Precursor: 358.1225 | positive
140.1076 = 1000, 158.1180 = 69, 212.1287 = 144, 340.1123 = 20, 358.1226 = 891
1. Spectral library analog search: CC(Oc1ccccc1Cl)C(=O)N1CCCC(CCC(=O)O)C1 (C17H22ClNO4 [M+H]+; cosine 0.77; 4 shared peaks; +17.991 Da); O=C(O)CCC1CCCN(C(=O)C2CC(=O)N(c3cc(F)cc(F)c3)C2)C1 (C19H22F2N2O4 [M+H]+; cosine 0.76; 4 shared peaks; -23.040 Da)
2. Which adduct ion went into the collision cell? [M+H]+
3. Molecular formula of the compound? C17H21ClFNO4
4. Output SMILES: O=C(O)CCC1CCCN(C(=O)CCOc2ccc(F)cc2Cl)C1
5. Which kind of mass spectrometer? Bruker timsTOF Pro 2
6. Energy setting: 20 eV
